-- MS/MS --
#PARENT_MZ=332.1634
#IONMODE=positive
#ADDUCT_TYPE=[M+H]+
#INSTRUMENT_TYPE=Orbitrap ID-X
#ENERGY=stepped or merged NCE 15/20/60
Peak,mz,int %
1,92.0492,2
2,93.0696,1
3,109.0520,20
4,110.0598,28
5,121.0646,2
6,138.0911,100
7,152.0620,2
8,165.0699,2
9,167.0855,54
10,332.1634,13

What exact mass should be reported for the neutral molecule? 331.1572. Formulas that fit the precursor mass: C13H27ClFNO5 (-0.2 ppm), C22H21NO2 (-3.3 ppm), C13H23FN5O2P (-3.7 ppm); 22 CHNOPSFCl formulas within 5 ppm. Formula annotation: C22H21NO2. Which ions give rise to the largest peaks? 167.0855 C13H11+; 138.0911 C8H12NO+; 110.0598 C6H8NO+. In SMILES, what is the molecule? CCOc1ccccc1NC(=O)Cc1ccc(-c2ccccc2)cc1.
